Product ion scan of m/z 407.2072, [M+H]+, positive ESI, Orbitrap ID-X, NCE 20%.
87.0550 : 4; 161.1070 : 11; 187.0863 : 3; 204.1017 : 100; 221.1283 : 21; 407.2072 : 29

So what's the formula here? C23H26N4O3. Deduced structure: CCOc1ccc(N2CC(NC(=O)NCCn3ccc4ccccc43)CC2=O)cc1.
